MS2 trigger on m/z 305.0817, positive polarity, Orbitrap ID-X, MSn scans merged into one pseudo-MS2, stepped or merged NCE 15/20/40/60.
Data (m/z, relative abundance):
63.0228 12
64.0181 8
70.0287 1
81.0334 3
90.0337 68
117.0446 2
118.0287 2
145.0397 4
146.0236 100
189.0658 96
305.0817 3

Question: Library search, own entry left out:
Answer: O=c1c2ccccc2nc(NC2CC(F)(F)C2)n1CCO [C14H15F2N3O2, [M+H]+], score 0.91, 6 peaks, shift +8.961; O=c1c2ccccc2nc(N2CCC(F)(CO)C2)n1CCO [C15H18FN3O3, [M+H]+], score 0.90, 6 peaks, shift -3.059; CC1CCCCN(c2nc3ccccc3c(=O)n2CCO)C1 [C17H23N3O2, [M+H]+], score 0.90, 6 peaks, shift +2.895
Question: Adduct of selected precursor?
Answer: [M+H]+
Question: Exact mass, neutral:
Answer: 304.0742
Question: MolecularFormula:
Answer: C12H12N6O2S
Question: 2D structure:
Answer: Cn1nnnc1SCCn1c(=O)[nH]c2ccccc2c1=O
